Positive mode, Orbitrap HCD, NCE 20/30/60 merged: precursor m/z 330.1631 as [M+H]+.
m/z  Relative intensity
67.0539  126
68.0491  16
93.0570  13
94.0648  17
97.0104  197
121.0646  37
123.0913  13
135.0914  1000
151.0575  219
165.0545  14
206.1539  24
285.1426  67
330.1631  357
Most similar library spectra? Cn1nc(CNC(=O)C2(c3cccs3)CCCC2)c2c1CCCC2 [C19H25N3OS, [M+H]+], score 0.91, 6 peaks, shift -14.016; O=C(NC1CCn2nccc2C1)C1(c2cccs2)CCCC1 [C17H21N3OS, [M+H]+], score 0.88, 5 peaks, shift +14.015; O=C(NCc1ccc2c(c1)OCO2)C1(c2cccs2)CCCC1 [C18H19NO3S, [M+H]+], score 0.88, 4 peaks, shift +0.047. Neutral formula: C18H23N3OS. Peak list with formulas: 151.0575 C9H11S+; 135.0914 C8H11N2+; 97.0104 C5H5S+. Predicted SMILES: Cn1nc(CNC(=O)C2(c3cccs3)CCCC2)cc1C1CC1.
